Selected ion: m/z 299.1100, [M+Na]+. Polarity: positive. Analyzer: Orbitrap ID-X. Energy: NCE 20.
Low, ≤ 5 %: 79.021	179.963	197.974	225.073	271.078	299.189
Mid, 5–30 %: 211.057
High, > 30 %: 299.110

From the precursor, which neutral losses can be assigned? C2H4 (ethylene) to 271.078. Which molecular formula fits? C12H20O7. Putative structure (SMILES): CCOC(=O)CC(O)(CC(=O)OCC)C(=O)OCC. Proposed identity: Triethyl.
